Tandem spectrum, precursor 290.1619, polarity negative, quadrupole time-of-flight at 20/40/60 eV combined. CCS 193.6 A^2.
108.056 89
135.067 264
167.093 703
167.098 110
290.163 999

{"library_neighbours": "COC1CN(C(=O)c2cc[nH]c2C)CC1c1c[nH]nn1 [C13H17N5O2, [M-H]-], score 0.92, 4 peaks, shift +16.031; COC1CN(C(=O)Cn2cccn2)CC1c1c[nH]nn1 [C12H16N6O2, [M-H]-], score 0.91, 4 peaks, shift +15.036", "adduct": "[M-H]-", "formula": "C14H21N5O2", "precursor_ion": "C14H20N5O2-", "fragments": "167.093 C7H11N4O-, 135.067 C6H7N4-, 108.056 C5H6N3-", "rdbe": "7", "smiles": "CCc1noc(C)c1CN1CC(OC)C(c2c[nH]nn2)C1"}
